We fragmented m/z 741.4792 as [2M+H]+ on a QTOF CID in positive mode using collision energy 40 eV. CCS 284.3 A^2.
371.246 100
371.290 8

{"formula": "C21H30N4O2"}
